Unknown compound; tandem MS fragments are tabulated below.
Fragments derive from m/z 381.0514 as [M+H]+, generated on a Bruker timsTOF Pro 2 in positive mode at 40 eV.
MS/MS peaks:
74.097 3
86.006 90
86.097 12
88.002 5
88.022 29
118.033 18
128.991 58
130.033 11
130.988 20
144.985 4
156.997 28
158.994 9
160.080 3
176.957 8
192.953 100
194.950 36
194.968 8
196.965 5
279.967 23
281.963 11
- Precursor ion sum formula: C14H19ClFN2O3S2+
- Name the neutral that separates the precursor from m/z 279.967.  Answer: C5H11NO
- MolecularFormula: C14H18ClFN2O3S2
- Anyone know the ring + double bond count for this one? 6
- Does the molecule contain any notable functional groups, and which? amide; sulfonamide; thioether; benzene ring; aryl fluoride; aryl chloride
- Give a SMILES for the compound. CC(C)N(C)C(=O)C1CSCN1S(=O)(=O)c1cc(F)ccc1Cl
